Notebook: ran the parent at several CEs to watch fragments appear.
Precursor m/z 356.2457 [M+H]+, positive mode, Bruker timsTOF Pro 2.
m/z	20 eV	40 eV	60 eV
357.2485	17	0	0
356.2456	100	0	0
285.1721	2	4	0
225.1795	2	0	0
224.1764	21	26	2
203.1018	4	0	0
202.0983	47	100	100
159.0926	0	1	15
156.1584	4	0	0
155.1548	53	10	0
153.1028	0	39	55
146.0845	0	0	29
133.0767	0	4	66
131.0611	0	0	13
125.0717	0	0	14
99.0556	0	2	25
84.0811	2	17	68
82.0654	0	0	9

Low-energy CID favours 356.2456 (C20H30N5O+), whereas high-energy CID favours 202.0983 (C11H12N3O+).
Provide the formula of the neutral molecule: C20H29N5O. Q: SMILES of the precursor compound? Cc1nc2ccccc2n1CCNC(=O)N1CCCC1CN1CCCC1.
